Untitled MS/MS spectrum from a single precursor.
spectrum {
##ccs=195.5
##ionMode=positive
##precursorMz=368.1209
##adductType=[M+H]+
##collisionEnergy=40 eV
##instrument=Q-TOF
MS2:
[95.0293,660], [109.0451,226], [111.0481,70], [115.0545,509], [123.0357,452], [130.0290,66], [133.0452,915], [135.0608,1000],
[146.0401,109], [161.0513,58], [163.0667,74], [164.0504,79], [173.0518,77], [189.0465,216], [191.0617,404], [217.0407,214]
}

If [M+H]+ is correct, the neutral compound is 368.1209 - 1.0073 = 367.1136 Da.
109 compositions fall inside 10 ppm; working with C20H15F2N3O2 (+1.1 ppm; RDBE 14).
Formulas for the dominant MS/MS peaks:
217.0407 C11H6FN2O2+, loss of C9H10FN
191.0617 C10H8FN2O+, loss of C10H8FNO
164.0504 C9H7FNO+, loss of C11H9FN2O
146.0401 C9H5FN+, loss of C11H11FN2O2
135.0608 C9H8F+, loss of C11H8FN3O2
133.0452 C9H6F+, loss of C11H10FN3O2
115.0545 C9H7+, loss of C11H9F2N3O2
109.0451 C7H6F+, loss of C13H10FN3O2; fluorobenzyl
95.0293 C6H4F+, loss of C14H12FN3O2
Here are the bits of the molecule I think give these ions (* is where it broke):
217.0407 *C(=O)c1ccc(=O)n(-c2ccc(F)cc2)n1
191.0617 *c1ccc(=O)n(-c2ccc(F)cc2)n1
135.0608 *C1CC1c1cccc(F)c1
133.0452 *C1CC1c1cccc(F)c1
ID: O=C(NC1CC1c1cccc(F)c1)c1ccc(=O)n(-c2ccc(F)cc2)n1  FORMULA: C20H15F2N3O2
Stereochemistry: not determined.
